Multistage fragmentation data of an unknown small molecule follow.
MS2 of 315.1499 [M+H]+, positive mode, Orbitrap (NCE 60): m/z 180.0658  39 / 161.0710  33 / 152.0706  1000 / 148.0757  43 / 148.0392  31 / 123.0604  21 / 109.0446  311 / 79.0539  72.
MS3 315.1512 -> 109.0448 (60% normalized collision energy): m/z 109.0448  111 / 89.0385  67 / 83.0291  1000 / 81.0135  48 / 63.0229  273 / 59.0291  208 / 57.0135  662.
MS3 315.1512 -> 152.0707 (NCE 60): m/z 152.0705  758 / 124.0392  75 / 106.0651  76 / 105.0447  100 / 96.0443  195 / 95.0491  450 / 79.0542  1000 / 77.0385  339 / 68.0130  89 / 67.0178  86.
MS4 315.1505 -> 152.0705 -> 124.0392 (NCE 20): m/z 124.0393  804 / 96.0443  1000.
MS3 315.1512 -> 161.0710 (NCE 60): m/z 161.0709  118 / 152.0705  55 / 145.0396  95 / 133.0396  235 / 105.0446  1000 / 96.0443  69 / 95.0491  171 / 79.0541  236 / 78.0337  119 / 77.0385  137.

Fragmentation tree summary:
C18H20FN2O2+ -(C11H14N2O2)-> C7H6F+
C18H20FN2O2+ -(C9H11FO)-> C9H9N2O+
Formula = C18H19FN2O2
Smiles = CC(Cc1ccccc1F)NC(=O)c1cc2c(cn1)OCCC2
